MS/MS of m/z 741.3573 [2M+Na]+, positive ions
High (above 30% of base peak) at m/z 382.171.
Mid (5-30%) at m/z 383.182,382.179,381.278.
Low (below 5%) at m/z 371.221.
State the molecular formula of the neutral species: C19H25N3O4
Which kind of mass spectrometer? Bruker timsTOF Pro 2
Energy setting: stepped 20/40/60 eV
